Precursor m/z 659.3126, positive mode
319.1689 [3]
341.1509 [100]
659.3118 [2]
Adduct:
[2M+Na]+
What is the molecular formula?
C14H26N2O4S
Can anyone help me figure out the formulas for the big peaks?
341.1509 C14H26N2NaO4S+
Instrument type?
Bruker timsTOF Pro 2
Collision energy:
20 eV
Collision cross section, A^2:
247.8
